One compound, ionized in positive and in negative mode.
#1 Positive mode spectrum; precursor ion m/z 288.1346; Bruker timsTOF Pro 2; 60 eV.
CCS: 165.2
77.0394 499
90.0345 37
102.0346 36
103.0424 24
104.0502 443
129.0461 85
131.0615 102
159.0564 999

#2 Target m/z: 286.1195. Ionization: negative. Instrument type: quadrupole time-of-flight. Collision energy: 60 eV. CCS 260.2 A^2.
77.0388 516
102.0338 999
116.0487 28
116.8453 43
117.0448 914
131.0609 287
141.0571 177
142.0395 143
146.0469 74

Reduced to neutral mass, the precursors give 287.1273 from 288.1346 as [M+H]+; 287.1268 from 286.1195 as [M-H]-.
{"formula": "C15H17N3O3", "fragments": "from the [M+H]+ precursor, 159.0564 C9H7N2O+, 131.0615 C8H7N2+, 129.0461 C8H5N2+, 104.0502 C7H6N+, 77.0394 C6H5+", "smiles": "Cn1nc(C(=O)NC(CC2CC2)C(=O)O)c2ccccc21"}
